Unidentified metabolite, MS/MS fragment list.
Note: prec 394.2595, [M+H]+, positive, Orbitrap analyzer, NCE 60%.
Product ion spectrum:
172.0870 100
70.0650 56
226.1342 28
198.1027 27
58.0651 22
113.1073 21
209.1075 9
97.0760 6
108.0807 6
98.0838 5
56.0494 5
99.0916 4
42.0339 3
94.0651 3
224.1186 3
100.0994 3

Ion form [M+H]+; neutral M computed as 394.2595 - 1.0073 = 393.2522.
At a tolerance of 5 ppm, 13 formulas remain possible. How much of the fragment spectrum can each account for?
C23H31N5O -1.6 ppm, 100%
C18H31F4N5 +1.7 ppm, 44%
C20H32FN5O2 -4.5 ppm, 78%
Since C23H31N5O explains more fragment intensity than any rival, it was chosen (-1.6 ppm, RDBE 11).
Explained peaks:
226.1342 C14H16N3+, loss of C9H16N2O
209.1075 C14H13N2+, loss of C9H19N3O
198.1027 C12H12N3+, loss of C11H20N2O
172.0870 C10H10N3+, loss of C13H22N2O
113.1073 C6H13N2+, loss of C17H19N3O
108.0807 C7H10N+, loss of C16H22N4O
97.0760 C5H9N2+, loss of C18H23N3O
70.0650 C4H8N+, loss of C19H24N4O
58.0651 C3H8N+, loss of C20H24N4O
Substructure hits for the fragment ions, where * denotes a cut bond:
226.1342 *C1CCN(c2nc3c(cc2C#N)CCC3)CC1
113.1073 *CN1CCN(C)CC1
97.0760 *N1CCN(C)CC1
Spectrum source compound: CN1CCN(CC#CCOC2CCN(c3nc4c(cc3C#N)CCC4)CC2)CC1, C23H31N5O.
